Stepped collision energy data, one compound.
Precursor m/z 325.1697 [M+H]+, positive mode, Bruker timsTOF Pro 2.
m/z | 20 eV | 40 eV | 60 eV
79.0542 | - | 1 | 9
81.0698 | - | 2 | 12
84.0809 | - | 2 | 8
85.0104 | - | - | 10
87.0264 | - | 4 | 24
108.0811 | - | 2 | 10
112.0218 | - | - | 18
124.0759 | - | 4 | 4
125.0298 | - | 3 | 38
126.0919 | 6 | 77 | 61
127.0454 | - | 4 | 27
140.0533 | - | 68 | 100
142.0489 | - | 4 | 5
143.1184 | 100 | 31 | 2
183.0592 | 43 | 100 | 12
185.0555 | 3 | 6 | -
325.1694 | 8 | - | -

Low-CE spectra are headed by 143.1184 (C7H15N2O+); high-CE spectra are headed by 140.0533 (C7H10NS+).
Fragments	183.0592 C8H11N2OS+, 143.1184 C7H15N2O+, 140.0533 C7H10NS+, 127.0454 C6H9NS+, 126.0919 C7H12NO+, 125.0298 C6H7NS+, 112.0218 C5H6NS+, 81.0698 C6H9+
Formula	C15H24N4O2S
Name	3-(carbamoylmethyl)-N-[2-(5-ethyl-1,3-thiazol-2-yl)ethyl]piperidine-1-carboxamide
Smiles	N1(C(=O)NCCc2ncc(CC)s2)CCCC(CC(N)=O)C1
